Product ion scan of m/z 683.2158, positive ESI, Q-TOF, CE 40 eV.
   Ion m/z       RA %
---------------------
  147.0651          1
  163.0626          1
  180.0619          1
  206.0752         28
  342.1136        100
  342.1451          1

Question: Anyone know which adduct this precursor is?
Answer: [2M+H]+
Question: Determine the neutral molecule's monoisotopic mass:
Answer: 341.1059
Question: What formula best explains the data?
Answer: C15H15N7OS
Question: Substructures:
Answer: thiophene, pyrimidine
Question: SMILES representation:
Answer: O=c1[nH]ccn2c(C(C)Nc3nc(C)nc4scc(C)c34)nnc12
